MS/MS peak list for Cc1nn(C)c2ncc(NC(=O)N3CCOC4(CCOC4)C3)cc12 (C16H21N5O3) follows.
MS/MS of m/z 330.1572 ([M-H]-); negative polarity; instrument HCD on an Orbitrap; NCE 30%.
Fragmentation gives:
SHORT at m/z 57.0341 [C3H5O-] 82.0657 [C5H8N-].
MEDIUM at m/z 44.9977 108.0325 142.0868 [C7H12NO2-] 161.0826 [C8H9N4-] 284.1400 330.1568 [C16H20N5O3-].
TALL at m/z 85.0290 [C4H5O2-] 137.0714 [C7H9N2O-].
